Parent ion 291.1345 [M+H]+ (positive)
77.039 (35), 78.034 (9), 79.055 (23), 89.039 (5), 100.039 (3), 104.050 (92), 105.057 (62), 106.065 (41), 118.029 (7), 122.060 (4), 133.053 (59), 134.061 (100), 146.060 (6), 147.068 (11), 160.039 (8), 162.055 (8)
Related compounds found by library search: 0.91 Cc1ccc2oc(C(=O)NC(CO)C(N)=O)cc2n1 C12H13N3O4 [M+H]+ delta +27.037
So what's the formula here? C15H18N2O4
The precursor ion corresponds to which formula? C15H19N2O4+
Structure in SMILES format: COC1CC(CO)N(C(=O)c2cc3nc(C)ccc3o2)C1
MS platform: Bruker timsTOF Pro 2
Collision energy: 60 eV
Collision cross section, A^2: 172.1
